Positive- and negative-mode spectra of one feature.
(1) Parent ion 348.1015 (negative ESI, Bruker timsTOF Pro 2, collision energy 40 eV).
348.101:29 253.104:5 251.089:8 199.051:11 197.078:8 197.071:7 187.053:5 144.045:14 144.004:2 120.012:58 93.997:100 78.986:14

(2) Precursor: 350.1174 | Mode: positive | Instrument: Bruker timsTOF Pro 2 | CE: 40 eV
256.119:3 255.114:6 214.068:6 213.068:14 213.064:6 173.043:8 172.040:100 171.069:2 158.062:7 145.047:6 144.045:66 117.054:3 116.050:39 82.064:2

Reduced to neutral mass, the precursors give 349.1088 from 348.1015 as [M-H]-, 349.1101 from 350.1174 as [M+H]+.
FORMULA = C16H19N3O4S
FRAGMENTS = from the [M-H]- precursor, 199.051 C11H7N2O2-, 197.071 C12H9N2O-, 120.012 C3H6NO2S-, 93.997 CH4NO2S-, 78.986 CH3O2S-
SMILES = CS(=O)(=O)NC1CCN(C(=O)c2cc(O)nc3ccccc23)CC1
NAME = N-[1-(2-hydroxyquinoline-4-carbonyl)piperidin-4-yl]methanesulfonamide
